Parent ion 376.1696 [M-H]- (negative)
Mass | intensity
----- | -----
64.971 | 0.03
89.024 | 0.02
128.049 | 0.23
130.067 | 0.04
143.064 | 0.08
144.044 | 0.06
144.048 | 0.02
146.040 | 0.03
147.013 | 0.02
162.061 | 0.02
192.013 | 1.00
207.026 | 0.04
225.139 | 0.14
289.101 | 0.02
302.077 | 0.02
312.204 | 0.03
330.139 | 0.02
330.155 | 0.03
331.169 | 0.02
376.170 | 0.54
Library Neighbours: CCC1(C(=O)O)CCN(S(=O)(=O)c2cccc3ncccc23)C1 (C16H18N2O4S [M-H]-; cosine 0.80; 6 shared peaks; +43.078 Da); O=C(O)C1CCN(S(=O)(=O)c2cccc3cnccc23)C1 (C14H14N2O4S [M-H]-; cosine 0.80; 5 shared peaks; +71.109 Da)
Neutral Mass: 377.1773
Candidate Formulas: C19H27N3O3S (-1.2 ppm), C13H25FN7O3P (+7.5 ppm), C22H23N3O3 (+7.8 ppm); 69 CHNOPSFCl formulas within 10 ppm
Formula: C19H27N3O3S
Fragments: 192.013 C9H6NO2S-, 143.064 C6H11N2S-, 130.067 C9H8N-, 64.971 HO2S-
Rdbe: 8
Groups: tertiary amine; sulfonamide; benzene ring; pyridine; morpholine
Smiles: CC(C)CC(CNS(=O)(=O)c1cccc2cnccc12)N1CCOCC1
Instrument: Bruker timsTOF Pro 2
Collision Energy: 40 eV
Ccs: 200.0
